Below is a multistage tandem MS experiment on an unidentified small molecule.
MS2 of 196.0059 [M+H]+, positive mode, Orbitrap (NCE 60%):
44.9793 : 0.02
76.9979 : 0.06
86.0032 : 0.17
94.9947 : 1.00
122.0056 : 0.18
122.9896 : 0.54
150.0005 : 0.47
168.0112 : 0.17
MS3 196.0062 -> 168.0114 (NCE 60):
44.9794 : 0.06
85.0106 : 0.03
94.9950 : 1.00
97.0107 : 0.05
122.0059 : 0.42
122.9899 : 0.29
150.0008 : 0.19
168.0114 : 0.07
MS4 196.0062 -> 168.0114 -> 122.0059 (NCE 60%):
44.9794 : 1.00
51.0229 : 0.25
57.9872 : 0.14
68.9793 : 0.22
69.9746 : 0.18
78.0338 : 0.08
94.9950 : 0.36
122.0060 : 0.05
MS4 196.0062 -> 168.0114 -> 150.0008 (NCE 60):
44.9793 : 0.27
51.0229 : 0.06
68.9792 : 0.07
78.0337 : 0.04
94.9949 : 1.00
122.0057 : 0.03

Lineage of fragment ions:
C8H6NO3S+ -(CO)-> C7H6NO2S+ -(CH2O2)-> C6H4NS+
C8H6NO3S+ -(CO)-> C7H6NO2S+ -(H2O)-> C7H4NOS+
formula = C8H5NO3S
smiles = O=C(O)c1cc2ccsc2c(=O)[nH]1
